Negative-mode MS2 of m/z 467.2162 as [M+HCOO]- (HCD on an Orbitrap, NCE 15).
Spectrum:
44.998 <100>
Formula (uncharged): C21H26N8O2
Detected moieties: amide, pyrrolidine, pyrimidine
Annotation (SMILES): CCc1nnc2ccc(N3CC4CN(C(=O)Cn5cnc(C)c(C)c5=O)CC4C3)nn12
